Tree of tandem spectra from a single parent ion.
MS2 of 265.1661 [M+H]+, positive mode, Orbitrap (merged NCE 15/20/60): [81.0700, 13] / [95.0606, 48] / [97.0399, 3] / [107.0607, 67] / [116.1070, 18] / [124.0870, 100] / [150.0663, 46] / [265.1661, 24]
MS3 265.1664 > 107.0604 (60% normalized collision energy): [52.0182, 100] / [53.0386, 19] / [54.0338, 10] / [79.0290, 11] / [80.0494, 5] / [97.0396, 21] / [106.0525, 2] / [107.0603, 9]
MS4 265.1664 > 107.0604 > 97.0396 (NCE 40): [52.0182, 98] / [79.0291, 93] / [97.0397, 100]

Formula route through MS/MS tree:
C13H21N4O2+ -(C7H14N2O2)-> C6H7N2+
Formula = C13H20N4O2
Smiles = O=C(NCCc1cnccn1)NC1CCC(O)CC1
